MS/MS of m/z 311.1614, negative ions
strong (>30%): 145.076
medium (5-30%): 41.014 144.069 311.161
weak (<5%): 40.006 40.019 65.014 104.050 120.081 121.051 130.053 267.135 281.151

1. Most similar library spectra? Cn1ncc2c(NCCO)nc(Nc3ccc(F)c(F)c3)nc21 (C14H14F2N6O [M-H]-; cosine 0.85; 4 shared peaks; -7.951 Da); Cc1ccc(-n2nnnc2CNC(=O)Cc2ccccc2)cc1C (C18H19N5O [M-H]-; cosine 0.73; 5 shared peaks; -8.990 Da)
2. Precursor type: [M-H]-
3. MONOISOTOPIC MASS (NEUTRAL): 312.1699
4. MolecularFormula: C16H20N6O
5. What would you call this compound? 2-((6-((3,5-dimethylphenyl)amino)-1-methyl-1H-pyrazolo[3,4-d]pyrimidin-4-yl)amino)ethanol
6. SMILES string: Cn1ncc2c(NCCO)nc(Nc3cc(C)cc(C)c3)nc21
7. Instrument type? Orbitrap ID-X, MSn scans merged into one pseudo-MS2
8. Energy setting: NCE 20/40/45/60 merged
